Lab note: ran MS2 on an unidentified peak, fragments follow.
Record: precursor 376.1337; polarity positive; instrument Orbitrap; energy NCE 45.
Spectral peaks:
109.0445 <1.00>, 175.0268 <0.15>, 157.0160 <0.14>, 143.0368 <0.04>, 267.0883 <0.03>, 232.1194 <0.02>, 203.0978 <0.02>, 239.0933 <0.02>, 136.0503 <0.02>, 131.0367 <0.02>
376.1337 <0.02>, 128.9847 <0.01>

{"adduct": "[M+H]+", "diagnostic_ions": "109.0445 = fluorobenzyl", "formula": "C18H19ClFN5O", "rdbe": "11", "groups": "amide, benzene ring, pyrazole, aryl fluoride, aryl chloride", "smiles": "CCn1cc(Cl)c(C(=O)Nc2c(C)nn(Cc3cccc(F)c3)c2C)n1"}
